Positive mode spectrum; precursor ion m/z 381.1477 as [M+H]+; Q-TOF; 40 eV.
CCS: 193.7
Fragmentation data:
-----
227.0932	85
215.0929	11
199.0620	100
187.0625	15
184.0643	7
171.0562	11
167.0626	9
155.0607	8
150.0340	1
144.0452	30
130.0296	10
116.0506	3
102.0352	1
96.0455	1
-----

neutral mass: 380.1397
formula: C19H17FN6O2
smiles: CCn1c(=O)c2ccccc2n2c(CNc3ccc(C(N)=O)c(F)c3)nnc12
